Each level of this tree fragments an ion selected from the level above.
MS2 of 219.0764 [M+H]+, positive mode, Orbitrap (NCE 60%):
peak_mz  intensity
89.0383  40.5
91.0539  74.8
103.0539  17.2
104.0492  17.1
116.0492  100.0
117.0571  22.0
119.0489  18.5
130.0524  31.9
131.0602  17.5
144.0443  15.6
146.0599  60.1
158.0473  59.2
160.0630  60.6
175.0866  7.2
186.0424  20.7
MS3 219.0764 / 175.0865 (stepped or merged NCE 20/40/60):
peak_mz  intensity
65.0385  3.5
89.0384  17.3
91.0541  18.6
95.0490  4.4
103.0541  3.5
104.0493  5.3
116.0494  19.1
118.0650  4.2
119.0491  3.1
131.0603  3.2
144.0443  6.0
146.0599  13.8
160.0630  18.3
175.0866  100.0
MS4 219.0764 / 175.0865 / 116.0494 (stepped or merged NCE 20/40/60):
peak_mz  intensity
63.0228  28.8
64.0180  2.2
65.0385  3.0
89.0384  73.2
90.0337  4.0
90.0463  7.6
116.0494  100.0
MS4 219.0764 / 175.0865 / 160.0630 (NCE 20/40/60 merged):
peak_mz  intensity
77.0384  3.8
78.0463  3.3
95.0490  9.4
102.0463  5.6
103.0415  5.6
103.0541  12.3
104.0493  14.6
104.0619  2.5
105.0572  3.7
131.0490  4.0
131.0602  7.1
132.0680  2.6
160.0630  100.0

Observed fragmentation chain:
C11H11N2O3+, minus CO2 gives C10H11N2O+, minus C2H5NO gives C8H6N+
C11H11N2O3+, minus CO2 gives C10H11N2O+, minus CH3 gives C9H8N2O+
Neutral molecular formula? C11H10N2O3. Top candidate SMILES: Cn1nc(CC(=O)O)c2ccccc2c1=O.
